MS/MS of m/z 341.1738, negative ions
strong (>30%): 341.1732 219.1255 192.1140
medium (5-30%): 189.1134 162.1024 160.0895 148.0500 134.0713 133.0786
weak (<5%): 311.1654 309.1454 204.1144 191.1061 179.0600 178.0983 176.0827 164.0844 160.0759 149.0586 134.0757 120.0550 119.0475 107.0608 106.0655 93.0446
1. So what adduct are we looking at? [M-H]-
2. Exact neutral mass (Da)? 342.1804
3. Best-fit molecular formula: C17H22N6O2
4. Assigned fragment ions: 219.1255 C11H15N4O-, 192.1140 C10H14N3O-, 189.1134 C10H13N4-, 162.1024 C9H12N3-, 148.0500 C7H6N3O-
5. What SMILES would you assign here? c1(C(=O)N2CC(c3nc(COC)n[nH]3)C(C3CC3)C2)cc(C)ncn1
6. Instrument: Bruker timsTOF Pro 2
7. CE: 40 eV
8. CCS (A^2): 185.0
